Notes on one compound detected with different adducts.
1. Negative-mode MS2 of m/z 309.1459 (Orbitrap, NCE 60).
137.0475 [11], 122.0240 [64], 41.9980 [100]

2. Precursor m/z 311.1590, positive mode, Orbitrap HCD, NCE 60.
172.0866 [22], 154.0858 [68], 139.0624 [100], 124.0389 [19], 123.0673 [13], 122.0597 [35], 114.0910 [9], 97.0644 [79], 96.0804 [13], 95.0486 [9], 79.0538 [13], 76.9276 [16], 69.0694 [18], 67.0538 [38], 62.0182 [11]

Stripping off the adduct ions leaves 310.1532 from 309.1459 as [M-H]-; 310.1517 from 311.1590 as [M+H]+.
formula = C15H22N2O5
fragments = from the [M-H]- precursor, 41.9980 CNO-
smiles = COc1ccc(NC(=O)NCC2(O)CCOCC2)c(OC)c1
